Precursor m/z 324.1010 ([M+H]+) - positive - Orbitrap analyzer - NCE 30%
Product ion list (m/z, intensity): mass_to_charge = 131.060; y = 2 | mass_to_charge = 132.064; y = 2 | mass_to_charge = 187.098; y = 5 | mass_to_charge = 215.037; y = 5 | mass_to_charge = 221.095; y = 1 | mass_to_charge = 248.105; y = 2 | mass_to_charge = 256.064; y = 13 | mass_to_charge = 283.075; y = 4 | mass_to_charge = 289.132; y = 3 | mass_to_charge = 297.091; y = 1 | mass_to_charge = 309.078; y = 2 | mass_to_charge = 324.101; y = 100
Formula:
C17H14ClN5
Write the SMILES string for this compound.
Cc1cc(-n2ccnc2)n2nc(C)c(-c3ccc(Cl)cc3)c2n1
